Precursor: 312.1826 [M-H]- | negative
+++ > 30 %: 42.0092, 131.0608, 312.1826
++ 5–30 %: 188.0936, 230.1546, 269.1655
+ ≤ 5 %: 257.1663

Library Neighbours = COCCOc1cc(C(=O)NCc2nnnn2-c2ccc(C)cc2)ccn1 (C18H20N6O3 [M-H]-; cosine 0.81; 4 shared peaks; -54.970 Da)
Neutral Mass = 313.1903
Candidate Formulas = C17H31NS2 (+0.3 ppm), C17H23N5O (-1.2 ppm), C9H25ClFN9 (-2.1 ppm), C14H29F2NO2S (+3.7 ppm), C14H24FN5O2 (-4.9 ppm); 9 CHNOPSFCl formulas within 5 ppm
Formula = C17H23N5O
Smiles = Cc1ccc(-n2nnnc2CNC(=O)CCC2CCCC2)cc1
Instrument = Orbitrap ID-X
Collision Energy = NCE 20%
